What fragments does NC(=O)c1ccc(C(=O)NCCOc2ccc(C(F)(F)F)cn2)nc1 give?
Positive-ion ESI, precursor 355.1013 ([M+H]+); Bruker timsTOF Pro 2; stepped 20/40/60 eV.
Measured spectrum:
78.035:11 105.045:5[C6H5N2+] 121.040:33 148.051:43[C7H6N3O+] 149.035:11 192.077:100[C9H10N3O2+]
Ion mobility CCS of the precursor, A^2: 180.7
